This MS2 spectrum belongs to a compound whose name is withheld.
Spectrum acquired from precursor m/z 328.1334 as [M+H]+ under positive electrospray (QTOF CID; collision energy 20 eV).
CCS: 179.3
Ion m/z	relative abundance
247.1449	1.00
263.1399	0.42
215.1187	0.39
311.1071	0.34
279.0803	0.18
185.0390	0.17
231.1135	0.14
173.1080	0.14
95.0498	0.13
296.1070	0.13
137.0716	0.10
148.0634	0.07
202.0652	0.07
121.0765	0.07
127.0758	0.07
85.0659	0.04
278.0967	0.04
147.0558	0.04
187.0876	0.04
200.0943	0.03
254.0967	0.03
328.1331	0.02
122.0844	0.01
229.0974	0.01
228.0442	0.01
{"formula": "C14H21N3O4S", "smiles": "CNc1ccc(S(N)(=O)=O)cc1NC(=O)CC1(OC)CCC1"}
